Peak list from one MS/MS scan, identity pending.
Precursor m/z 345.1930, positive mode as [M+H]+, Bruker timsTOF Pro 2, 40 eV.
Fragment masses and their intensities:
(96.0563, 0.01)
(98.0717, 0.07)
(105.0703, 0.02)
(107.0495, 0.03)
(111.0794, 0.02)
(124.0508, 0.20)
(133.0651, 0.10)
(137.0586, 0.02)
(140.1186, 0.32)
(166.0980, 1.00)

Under [M+H]+, neutral M equals 345.1930 - 1.0073 = 344.1857 Da.
Entry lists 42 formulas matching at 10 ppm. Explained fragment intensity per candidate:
C11H24N10OS +0.6 ppm, 100%
C15H25FN4O4 -0.8 ppm, 100%
C16H29N2O4P -2.2 ppm, 100%
C18H24N4O3 +2.6 ppm, 100%
C16H21FN8 -4.6 ppm, 100%
C18H24N4O3 and C16H21FN8 explain the fragments about equally well. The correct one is C18H24N4O3 (+2.6 ppm, RDBE 9).
Peak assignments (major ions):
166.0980 C8H12N3O+, loss of C10H13NO2
140.1186 C7H14N3+, loss of C11H11NO3
133.0651 C9H9O+, loss of C9H16N4O2
124.0508 C5H6N3O+, loss of C13H19NO2
98.0717 C4H8N3+, loss of C14H17NO3
Cleaved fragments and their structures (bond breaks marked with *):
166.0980 *C(=O)Nc1cc(CCC)nn1C
140.1186 *Nc1cc(CCC)nn1C
133.0651 *C1COc2ccccc2C1*
124.0508 *C(=O)Nc1cc(*)nn1C
Correct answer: CCCc1cc(NC(=O)NC2c3ccccc3OCC2CO)n(C)n1 with formula C18H24N4O3
